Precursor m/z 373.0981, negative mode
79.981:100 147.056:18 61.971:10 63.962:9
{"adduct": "[M-H]-", "candidate_formulas": "C17H18N4O4S (+1.3 ppm), C19H25Cl2FS (+4.2 ppm), C21H20ClFO3 (-8.4 ppm), C15H28Cl2O4S (-8.4 ppm); 135 CHNOPSFCl formulas within 10 ppm", "formula": "C17H18N4O4S", "smiles": "Cn1c(=O)n(CC(=O)Nc2ccc(CS(N)(=O)=O)cc2)c2ccccc21", "name": "2-(3-methyl-2-oxo-2,3-dihydro-1H-1,3-benzodiazol-1-yl)-N-[4-(sulfamoylmethyl)phenyl]acetamide", "instrument": "Bruker timsTOF Pro 2", "collision_energy": "40 eV", "ccs": "193.5"}
